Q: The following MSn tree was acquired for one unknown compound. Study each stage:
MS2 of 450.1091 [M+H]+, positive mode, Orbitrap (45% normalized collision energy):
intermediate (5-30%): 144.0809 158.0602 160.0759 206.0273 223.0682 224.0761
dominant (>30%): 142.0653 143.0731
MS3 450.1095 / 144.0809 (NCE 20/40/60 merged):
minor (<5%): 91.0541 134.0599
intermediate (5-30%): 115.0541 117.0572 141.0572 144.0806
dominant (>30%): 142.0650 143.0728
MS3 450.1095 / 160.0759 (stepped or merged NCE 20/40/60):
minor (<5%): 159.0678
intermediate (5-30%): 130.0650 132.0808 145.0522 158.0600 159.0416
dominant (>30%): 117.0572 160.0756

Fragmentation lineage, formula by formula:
C21H19F3N3O3S+, minus C11H9F3N2O3S gives C10H10N+
C21H19F3N3O3S+, minus C11H9F3N2O2S gives C10H10NO+
Question: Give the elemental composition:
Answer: C21H18F3N3O3S
Question: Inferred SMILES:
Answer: c1cc(C(F)(F)F)ccc1C1C(=O)NCCN1S(=O)(=O)c1c(C)ccc2ncccc12
